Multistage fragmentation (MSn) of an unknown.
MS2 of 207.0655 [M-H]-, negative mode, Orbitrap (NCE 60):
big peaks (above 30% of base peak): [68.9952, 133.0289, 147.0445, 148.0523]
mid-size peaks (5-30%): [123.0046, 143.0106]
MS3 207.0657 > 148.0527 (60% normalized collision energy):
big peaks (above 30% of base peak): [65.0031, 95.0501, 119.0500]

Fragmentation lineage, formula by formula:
C11H11O4- -(C2H3O2)-> C9H8O2-
1. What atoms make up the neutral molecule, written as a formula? C11H12O4
2. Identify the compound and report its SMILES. O(C)c1cccc2c1OCC(C(=O)O)C2
